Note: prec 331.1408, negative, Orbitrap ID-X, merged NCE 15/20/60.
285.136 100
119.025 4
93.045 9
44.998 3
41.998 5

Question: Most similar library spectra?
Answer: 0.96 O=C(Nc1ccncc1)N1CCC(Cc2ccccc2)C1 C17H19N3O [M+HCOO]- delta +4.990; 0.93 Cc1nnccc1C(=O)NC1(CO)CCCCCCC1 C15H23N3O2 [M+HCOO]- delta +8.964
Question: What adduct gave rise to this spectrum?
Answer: [M+HCOO]-
Question: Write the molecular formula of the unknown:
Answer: C15H18N4O2
Question: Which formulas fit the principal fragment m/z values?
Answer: 285.136 C15H17N4O2-; 119.025 C6H3N2O-; 93.045 C5H5N2-; 41.998 CNO-
Question: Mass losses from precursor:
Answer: CH2O2 (formic acid from the adduct) to 285.136
Question: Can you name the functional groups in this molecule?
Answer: amide, pyridine, pyrazole
Question: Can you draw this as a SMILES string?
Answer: Cn1cc(C(=O)Nc2ccncc2)c(C2CCOCC2)n1
Question: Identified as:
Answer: 1-methyl-3-(oxan-4-yl)-N-(pyridin-4-yl)-1H-pyrazole-4-carboxamide
